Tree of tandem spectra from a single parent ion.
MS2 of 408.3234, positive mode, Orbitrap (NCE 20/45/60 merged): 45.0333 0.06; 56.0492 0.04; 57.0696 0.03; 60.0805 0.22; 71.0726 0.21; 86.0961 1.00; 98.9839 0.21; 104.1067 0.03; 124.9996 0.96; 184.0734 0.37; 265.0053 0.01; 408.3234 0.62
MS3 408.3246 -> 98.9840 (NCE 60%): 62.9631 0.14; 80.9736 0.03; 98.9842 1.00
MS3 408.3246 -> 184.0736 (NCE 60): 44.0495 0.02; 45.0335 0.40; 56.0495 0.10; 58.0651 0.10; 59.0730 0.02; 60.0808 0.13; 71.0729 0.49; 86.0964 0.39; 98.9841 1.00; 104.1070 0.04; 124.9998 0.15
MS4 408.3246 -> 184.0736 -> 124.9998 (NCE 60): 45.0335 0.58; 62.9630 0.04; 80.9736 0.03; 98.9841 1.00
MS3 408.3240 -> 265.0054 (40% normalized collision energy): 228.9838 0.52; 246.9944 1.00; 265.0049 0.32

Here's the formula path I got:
C21H47NO4P+ -(C21H43N)-> H4O4P+
C21H47NO4P+ -(C16H32)-> C5H15NO4P+ -(C3H9N)-> C2H6O4P+
{"adduct": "[M]+", "formula": "C21H47NO4P+", "class": "Quaternary ammonium salts", "np_class": "Fatty acids > Glycerophospholipids", "name": "Miltefosine", "smiles": "CCCCCCCCCCCCCCCCOP(=O)(O)OCC[N+](C)(C)C", "reported_from": "Xenorhabdus nematophila, Carica papaya"}
